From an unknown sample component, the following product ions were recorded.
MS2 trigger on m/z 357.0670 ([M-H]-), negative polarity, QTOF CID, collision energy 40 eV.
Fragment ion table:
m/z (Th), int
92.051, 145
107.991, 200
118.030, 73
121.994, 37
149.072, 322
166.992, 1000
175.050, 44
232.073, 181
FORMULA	C16H14N4O4S
GROUPS	amide, benzene ring, thiophene
SMILES	CNC(=O)c1ccc(NC(=O)Cn2c(-c3cccs3)noc2=O)cc1
